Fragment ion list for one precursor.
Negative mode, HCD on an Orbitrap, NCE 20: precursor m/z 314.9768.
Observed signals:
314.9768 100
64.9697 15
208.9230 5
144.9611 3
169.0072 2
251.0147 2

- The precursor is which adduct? [M-H]-
- Calc. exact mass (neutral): 315.9840
- Elemental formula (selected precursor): C12H9Cl2N2O2S-
- Which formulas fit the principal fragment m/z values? 208.9230 C6H3Cl2O2S-, 144.9611 C6H3Cl2-, 64.9697 HO2S-
- Neutral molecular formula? C12H10Cl2N2O2S
- What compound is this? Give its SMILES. O=S(=O)(NCc1ccncc1)c1cc(Cl)ccc1Cl
- Which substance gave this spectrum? 2,5-dichloro-N-(pyridin-4-ylmethyl)benzenesulfonamide
